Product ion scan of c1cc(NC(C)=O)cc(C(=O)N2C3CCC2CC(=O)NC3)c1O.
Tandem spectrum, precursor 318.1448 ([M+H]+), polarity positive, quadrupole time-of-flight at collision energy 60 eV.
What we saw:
pk 77.038 7 = C6H5+
pk 79.055 6 = C6H7+
pk 80.050 93 = C5H6N+
pk 81.034 25 = C5H5O+
pk 82.065 61 = C5H8N+
pk 94.067 5 = C6H8N+
pk 99.092 24 = C5H11N2+
pk 108.045 100 = C6H6NO+
pk 122.060 13 = C7H8NO+
pk 136.039 11 = C7H6NO2+
pk 150.055 26 = C8H8NO2+
pk 178.050 49 = C9H8NO3+
CCS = 169.5
